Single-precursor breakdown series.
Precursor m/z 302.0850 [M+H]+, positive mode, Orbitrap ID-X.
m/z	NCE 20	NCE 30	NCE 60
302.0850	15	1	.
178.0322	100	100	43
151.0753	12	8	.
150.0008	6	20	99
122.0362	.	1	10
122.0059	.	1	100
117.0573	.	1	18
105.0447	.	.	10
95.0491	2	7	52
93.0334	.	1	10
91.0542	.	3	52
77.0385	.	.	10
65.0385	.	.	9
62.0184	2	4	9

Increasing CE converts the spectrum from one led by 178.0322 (C9H8NOS+) to one led by 122.0059 (C6H4NS+).
Formula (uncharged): C16H15NO3S. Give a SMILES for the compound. COc1ccccc1OCCSc1nc2ccccc2o1.
